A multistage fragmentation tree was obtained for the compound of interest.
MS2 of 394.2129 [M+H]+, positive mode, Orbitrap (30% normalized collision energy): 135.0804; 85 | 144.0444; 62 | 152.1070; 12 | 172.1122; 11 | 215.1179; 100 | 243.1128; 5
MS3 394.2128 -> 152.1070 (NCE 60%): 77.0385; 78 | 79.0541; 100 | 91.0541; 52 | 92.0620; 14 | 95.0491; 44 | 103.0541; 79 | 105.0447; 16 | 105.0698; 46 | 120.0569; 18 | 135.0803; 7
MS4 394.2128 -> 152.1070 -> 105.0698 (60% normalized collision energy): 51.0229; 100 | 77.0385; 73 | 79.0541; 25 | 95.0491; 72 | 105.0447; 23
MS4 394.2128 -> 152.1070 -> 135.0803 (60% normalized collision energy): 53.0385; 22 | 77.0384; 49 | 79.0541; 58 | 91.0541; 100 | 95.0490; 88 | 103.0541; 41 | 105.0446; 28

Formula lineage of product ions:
C23H28N3O3+ -(C14H14N2O2)-> C9H14NO+ -(CH5NO)-> C8H9+
C23H28N3O3+ -(C14H14N2O2)-> C9H14NO+ -(H3N)-> C9H11O+
Q: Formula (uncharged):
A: C23H27N3O3
Q: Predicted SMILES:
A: COc1ccc(CCNC(=O)C(NC(=O)c2cc3ccccc3[nH]2)C(C)C)cc1
Q: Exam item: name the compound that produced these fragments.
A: EiM08-08651
